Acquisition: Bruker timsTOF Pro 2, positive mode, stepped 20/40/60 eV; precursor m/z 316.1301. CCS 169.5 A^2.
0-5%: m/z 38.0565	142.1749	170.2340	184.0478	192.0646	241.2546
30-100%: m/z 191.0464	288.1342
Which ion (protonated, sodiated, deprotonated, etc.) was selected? [M+H-CH3OH]+. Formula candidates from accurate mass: C17H21N3O5 (+2.6 ppm), C12H27FNO7P (-5.4 ppm), C14H25N3O5S (-7.1 ppm); 59 CHNOPSFCl formulas within 10 ppm. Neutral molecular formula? C17H21N3O5. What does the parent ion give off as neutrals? CO (carbon monoxide) to 288.1342. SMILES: COC(=O)C1(NC(=O)c2c(C)oc3ncn(C)c(=O)c23)CCCCC1.
